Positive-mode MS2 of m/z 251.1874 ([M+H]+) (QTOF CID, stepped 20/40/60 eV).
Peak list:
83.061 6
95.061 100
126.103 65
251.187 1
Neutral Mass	250.1794
Precursor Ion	C13H23N4O+
Fragments	126.103 C6H12N3+, 95.061 C5H7N2+, 83.061 C4H7N2+
Formula	C13H22N4O
Rdbe	5
Groups	urea, imidazole
Smiles	CN(Cc1nccn1C)C(=O)NC1CCCCC1
